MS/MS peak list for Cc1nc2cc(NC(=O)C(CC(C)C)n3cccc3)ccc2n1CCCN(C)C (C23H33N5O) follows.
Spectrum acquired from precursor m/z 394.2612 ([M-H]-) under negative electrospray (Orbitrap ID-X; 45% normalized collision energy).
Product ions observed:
# s 30-100%
66.0342; 145.0631; 172.0503
